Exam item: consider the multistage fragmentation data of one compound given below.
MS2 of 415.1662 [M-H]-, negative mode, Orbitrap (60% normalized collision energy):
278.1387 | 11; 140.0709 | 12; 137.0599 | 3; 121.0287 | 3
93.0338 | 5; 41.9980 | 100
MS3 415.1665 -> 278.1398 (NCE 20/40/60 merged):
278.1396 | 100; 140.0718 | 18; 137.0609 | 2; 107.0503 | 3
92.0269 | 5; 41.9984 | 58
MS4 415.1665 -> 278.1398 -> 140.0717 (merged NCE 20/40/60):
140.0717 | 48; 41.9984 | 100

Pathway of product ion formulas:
C22H24FN2O5- -(C7H4FNO)-> C15H20NO4- -(C8H10O2)-> C7H10NO2-
{"formula": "C22H25FN2O5", "smiles": "COc1ccc(C(=O)NC2CCCC(OC(=O)Nc3ccc(F)cc3)C2)c(OC)c1"}
